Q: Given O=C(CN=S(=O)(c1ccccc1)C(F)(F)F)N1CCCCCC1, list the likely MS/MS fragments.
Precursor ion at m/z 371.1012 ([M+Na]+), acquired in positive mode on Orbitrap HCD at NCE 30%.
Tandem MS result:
mz,intensity
149.0039,6
176.0141,8
177.0997,12
225.0669,100
371.1018,8
